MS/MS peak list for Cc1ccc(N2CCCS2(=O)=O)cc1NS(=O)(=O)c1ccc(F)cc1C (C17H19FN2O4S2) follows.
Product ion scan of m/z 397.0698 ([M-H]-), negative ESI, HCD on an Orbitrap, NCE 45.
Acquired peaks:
"mz","int"
"109.0449","109"
"131.0491","53"
"173.0064","713"
"212.0462","310"
"305.0744","999"
